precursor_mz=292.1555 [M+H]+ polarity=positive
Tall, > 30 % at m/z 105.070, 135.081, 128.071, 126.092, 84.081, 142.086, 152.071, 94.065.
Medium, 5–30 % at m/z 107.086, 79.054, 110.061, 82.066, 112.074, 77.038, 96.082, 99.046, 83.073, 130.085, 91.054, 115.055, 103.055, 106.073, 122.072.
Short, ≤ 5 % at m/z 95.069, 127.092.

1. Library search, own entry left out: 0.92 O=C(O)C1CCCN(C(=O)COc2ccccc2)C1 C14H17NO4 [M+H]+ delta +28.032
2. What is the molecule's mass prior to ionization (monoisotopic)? 291.1471
3. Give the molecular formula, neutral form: C16H21NO4
4. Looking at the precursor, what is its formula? C16H22NO4+
5. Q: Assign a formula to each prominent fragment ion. 135.081 C9H11O+; 128.071 C6H10NO2+; 105.070 C8H9+
6. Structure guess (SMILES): C1(C(=O)O)CCCN(C(=O)COc2ccc(C)c(C)c2)C1
7. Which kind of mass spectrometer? Bruker timsTOF Pro 2
8. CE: 40 eV
9. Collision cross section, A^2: 171.2
